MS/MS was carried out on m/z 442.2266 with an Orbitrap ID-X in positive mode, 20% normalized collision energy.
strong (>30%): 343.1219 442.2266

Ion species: [M+H]+. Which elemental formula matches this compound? C23H31N5O2S. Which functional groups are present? amide, methoxy, aniline nitrogen, thioether, benzene ring, piperazine, pyrimidine. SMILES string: COc1ccccc1N1CCN(c2cc(SCC(=O)NC3CCCCC3)ncn2)CC1. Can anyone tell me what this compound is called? N-CYCLOHEXYL-2-({6-[4-(2-METHOXYPHENYL)PIPERAZIN-1-YL]PYRIMIDIN-4-YL}SULFANYL)ACETAMIDE.
